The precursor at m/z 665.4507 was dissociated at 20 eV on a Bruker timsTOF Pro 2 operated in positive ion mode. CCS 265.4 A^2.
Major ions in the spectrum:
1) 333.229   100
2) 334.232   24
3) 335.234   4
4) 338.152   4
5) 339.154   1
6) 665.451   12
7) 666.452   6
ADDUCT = [2M+H]+
FORMULA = C18H28N4O2
FRAGMENTS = 333.229 C18H29N4O2+
